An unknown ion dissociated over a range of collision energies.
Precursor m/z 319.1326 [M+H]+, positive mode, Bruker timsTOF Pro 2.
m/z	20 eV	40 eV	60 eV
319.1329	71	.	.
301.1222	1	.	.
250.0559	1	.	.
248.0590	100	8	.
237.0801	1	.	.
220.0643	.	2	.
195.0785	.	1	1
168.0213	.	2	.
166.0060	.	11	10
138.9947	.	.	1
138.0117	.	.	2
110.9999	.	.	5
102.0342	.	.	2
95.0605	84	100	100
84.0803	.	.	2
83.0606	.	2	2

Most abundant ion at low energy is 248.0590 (C12H11ClN3O+); at high energy it is 95.0605 (C5H7N2+).
{"formula": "C16H19ClN4O", "name": "4-chloro-N-[(1-methyl-1H-imidazol-2-yl)methyl]-2-(pyrrolidine-1-carbonyl)aniline", "smiles": "Cn1ccnc1CNc1ccc(Cl)cc1C(=O)N1CCCC1"}
